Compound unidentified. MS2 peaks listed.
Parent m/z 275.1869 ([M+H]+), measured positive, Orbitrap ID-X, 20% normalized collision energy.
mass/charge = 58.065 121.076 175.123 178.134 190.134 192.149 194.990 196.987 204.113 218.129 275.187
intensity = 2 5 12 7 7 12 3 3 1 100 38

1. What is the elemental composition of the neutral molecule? C15H22N4O
2. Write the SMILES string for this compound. Cc1cccc(N2CCC(NC(=O)NC3CC3)CC2)n1
